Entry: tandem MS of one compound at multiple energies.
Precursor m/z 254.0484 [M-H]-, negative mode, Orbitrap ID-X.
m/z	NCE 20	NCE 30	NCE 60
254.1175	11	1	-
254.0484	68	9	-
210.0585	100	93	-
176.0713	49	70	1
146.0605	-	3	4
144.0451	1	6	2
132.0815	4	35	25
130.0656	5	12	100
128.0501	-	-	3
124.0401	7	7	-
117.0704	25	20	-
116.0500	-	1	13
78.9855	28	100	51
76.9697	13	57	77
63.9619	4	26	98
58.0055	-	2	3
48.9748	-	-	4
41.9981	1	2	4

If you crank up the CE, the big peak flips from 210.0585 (C10H12NO2S-) to 130.0656 (C9H8N-).
{"fragments": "210.0585 C10H12NO2S-, 176.0713 C10H10NO2-, 132.0815 C9H10N-, 130.0656 C9H8N-, 117.0704 C9H9-, 116.0500 C8H6N-, 78.9855 CH3O2S-, 76.9697 CHO2S-", "formula": "C11H13NO4S", "smiles": "CS(=O)(=O)N1CC(CC(=O)O)c2ccccc21"}
